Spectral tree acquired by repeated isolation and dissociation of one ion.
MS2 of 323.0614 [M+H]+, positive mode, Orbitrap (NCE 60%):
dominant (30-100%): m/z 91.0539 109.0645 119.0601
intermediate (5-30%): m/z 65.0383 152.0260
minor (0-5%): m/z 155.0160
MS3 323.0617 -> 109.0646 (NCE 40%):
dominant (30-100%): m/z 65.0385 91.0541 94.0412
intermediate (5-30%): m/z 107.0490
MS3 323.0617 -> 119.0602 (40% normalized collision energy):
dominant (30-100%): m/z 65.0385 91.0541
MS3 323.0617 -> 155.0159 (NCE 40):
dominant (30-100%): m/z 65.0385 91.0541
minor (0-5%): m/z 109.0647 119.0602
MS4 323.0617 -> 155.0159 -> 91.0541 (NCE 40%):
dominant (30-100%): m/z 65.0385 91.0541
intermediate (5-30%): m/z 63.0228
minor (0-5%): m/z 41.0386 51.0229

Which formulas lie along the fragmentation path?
C15H16ClN2O2S+ -(C8H9ClO2S)-> C7H7N2+
C15H16ClN2O2S+ -(C8H9ClN2)-> C7H7O2S+ -(O2S)-> C7H7+
- State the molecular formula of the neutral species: C15H15ClN2O2S
- SMILES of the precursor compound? CN=C(NS(=O)(=O)c1ccc(C)cc1)c1ccc(Cl)cc1
